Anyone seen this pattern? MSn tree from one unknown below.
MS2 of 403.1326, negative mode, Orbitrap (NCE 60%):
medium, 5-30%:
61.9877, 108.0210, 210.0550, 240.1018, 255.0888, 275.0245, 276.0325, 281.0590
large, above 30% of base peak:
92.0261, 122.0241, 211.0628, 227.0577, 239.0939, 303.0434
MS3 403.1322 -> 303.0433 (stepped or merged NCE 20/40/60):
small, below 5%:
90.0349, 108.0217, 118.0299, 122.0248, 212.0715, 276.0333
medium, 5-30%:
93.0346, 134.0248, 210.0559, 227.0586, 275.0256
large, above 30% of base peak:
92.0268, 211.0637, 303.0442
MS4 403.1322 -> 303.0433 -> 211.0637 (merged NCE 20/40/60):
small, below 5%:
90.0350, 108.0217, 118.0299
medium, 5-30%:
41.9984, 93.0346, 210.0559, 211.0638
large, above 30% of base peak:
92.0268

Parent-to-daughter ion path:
C20H23N2O5S- -(C6H12O)-> C14H11N2O4S- -(CH2NO2S)-> C13H9NO2-
ADDUCT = [M-H]-
FORMULA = C20H24N2O5S
NAME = 3-ethoxy-N-(4-{[(tetrahydro-2-furanylmethyl)amino]sulfonyl}phenyl)benzamide
SMILES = CCOc1cccc(C(=O)Nc2ccc(S(=O)(=O)NCC3CCCO3)cc2)c1
